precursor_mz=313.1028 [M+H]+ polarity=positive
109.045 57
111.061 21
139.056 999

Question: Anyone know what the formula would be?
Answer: C14H17FN2O3S
Question: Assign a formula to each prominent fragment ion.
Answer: 139.056 C8H8FO+, 109.045 C7H6F+
Question: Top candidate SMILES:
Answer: C=CCNC(=O)NC(=O)CSCc1cc(F)ccc1OC
Question: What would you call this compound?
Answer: 1-(2-{[(5-fluoro-2-methoxyphenyl)methyl]sulfanyl}acetyl)-3-(prop-2-en-1-yl)urea
Question: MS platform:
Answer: Bruker timsTOF Pro 2
Question: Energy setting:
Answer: 20 eV
Question: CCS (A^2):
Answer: 160.2
